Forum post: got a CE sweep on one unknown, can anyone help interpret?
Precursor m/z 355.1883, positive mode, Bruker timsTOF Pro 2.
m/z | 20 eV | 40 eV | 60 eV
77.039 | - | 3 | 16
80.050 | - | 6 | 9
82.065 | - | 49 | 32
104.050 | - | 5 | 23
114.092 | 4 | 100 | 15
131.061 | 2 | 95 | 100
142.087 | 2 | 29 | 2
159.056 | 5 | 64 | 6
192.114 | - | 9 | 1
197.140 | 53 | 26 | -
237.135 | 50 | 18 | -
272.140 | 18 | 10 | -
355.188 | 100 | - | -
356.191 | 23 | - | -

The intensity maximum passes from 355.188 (C18H23N6O2+) at low energy to 131.061 (C8H7N2+) at high energy.
{"adduct": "[M+H]+", "fragments": "272.140 C15H18N3O2+, 237.135 C11H17N4O2+, 197.140 C9H17N4O+, 159.056 C9H7N2O+, 142.087 C7H12NO2+, 131.061 C8H7N2+, 114.092 C6H12NO+, 82.065 C5H8N+", "formula": "C18H22N6O2", "smiles": "COC1CC(Cn2ccc(N)n2)N(C(=O)Cn2cc3ccccc3n2)C1"}
